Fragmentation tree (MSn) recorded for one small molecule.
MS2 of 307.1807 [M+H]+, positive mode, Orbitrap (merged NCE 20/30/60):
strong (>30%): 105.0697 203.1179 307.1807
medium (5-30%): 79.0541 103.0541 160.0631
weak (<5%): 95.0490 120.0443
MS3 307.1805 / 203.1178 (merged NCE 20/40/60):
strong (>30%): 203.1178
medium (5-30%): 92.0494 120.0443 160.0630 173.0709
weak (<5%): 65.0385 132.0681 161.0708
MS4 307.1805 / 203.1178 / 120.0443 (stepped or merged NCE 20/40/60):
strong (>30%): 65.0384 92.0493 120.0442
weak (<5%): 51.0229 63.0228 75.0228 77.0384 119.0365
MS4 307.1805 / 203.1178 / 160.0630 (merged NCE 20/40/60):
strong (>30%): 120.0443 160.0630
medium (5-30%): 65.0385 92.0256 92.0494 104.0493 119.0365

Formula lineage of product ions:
C20H23N2O+, minus C8H8 gives C12H15N2O+, minus C3H7 gives C9H8N2O+
FORMULA	C20H22N2O
SMILES	CCCCc1nc2ccccc2c(=O)n1CCc1ccccc1
